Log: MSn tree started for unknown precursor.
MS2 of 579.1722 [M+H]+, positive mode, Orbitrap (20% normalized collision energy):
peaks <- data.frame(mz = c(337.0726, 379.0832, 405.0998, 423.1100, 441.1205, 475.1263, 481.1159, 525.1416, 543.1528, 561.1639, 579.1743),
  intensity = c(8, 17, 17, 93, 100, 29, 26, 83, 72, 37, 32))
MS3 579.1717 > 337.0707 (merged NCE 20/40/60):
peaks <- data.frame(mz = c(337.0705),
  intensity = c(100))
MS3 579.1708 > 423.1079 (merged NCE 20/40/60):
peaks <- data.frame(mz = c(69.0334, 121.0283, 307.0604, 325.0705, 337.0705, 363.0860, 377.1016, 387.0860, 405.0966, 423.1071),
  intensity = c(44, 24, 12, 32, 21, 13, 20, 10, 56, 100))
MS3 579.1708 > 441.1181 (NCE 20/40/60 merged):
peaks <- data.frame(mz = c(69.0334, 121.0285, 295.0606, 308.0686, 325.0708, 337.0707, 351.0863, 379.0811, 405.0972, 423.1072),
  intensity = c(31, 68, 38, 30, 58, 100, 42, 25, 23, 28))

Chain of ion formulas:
C27H31O14+ -(C8H18O8)-> C19H13O6+
C27H31O14+ -(C4H12O6)-> C23H19O8+
C27H31O14+ -(C4H10O5)-> C23H21O9+
FORMULA	C27H30O14
CLASS	Phenylpropanoids and polyketides > Flavonoids
NAME	Isoviolanthin
SMILES	CC1OC(c2c(O)c(C3OC(CO)C(O)C(O)C3O)c3oc(-c4ccc(O)cc4)cc(=O)c3c2O)C(O)C(O)C1O
MAIN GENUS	Angiopteris
